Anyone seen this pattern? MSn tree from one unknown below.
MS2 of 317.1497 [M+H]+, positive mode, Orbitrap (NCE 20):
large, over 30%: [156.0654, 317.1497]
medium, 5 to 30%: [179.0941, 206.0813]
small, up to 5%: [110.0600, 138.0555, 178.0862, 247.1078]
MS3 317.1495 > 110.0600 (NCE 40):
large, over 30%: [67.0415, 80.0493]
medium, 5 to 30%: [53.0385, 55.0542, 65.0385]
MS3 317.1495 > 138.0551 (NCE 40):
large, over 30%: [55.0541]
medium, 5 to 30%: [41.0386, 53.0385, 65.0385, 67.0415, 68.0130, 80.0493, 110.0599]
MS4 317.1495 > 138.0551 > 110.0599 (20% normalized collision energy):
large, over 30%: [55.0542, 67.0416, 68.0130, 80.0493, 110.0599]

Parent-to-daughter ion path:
C17H21N2O4+ -(C11H13NO3)-> C6H8NO+
C17H21N2O4+ -(C10H13NO2)-> C7H8NO2+ -(CO)-> C6H8NO+
FORMULA	C17H20N2O4
SMILES	CCCc1nc(C(=O)N2CC(C)Oc3ccc(OC)cc32)co1
